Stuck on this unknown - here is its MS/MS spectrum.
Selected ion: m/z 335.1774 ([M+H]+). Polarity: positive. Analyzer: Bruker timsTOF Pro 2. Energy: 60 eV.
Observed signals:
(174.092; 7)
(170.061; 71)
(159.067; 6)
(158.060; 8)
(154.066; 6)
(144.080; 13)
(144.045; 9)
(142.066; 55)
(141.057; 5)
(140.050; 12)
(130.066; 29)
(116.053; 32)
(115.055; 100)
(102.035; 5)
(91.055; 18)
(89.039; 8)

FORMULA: C18H23FN2O3
SMILES: COCCn1c(C(=O)N2CCCOC(CF)C2)cc2ccccc21
